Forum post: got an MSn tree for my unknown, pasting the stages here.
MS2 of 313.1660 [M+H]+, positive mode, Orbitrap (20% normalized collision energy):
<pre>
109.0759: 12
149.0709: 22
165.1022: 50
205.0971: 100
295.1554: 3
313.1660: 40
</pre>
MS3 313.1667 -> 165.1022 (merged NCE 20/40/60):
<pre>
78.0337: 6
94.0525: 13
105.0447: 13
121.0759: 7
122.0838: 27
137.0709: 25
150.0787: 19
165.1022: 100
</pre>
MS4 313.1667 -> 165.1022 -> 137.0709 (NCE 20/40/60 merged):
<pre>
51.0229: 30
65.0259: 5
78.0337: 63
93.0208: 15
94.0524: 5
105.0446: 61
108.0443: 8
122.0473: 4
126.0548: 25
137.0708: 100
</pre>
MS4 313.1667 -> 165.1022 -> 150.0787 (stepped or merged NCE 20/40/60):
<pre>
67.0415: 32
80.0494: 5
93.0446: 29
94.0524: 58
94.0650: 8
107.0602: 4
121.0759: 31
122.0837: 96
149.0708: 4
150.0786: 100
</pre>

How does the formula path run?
C17H21N4O2+ -(C8H8N2O)-> C9H13N2O+ -(C2H4)-> C7H9N2O+
C17H21N4O2+ -(C8H8N2O)-> C9H13N2O+ -(CH3)-> C8H10N2O+
{"formula": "C17H20N4O2", "smiles": "COc1cnc2c(c1)CCCN2C(=O)C1CC1c1ccnn1C"}
